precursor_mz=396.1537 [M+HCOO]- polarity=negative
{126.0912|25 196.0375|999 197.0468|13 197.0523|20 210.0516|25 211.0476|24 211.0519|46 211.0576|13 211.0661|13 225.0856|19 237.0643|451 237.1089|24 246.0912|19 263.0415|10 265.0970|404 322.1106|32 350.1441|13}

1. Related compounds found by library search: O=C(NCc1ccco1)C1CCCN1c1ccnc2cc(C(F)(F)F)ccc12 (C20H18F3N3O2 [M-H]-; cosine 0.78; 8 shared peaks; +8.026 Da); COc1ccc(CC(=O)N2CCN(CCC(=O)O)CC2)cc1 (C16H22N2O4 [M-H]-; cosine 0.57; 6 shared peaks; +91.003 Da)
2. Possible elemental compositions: C18H20F3N3O (-1.0 ppm), C20H27Cl2N (+9.8 ppm), C13H21N9OS (-9.9 ppm); 51 CHNOPSFCl formulas within 10 ppm
3. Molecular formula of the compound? C18H20F3N3O
4. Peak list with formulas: 265.0970 C14H12F3N2-; 237.0643 C12H8F3N2-; 196.0375 C10H5F3N-
5. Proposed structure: CCCNC(=O)C1CCCN1c1cc(C(F)(F)F)nc2ccccc12
6. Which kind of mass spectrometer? Bruker timsTOF Pro 2
7. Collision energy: 40 eV
8. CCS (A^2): 188.3
